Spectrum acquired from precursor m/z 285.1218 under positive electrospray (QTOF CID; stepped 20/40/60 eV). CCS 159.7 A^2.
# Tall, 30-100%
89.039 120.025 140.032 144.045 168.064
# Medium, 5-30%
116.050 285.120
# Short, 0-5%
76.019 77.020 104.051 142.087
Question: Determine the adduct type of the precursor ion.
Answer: [M+H]+
Question: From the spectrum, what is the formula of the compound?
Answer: C14H15F3N2O
Question: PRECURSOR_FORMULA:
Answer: C14H16F3N2O+
Question: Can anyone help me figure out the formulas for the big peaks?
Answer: 168.064 C6H9F3NO+; 144.045 C9H6NO+; 140.032 C4H5F3NO+
Question: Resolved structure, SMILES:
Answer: CCN(CCC(F)(F)F)C(=O)c1cc2ccccc2[nH]1
